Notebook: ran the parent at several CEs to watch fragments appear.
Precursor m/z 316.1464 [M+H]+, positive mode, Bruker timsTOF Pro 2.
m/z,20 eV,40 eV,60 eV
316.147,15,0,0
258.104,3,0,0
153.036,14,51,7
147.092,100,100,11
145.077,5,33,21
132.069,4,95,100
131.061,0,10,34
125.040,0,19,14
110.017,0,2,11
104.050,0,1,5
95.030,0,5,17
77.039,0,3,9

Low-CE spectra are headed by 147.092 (C9H11N2+); high-CE spectra are headed by 132.069 (C8H8N2+).
fragments	153.036 C8H6FO2+; 147.092 C9H11N2+; 132.069 C8H8N2+; 125.040 C7H6FO+; 95.030 C6H4F+
formula	C17H18FN3O2
smiles	COc1cc(C(=O)NC(c2nccc(C)n2)C2CC2)ccc1F
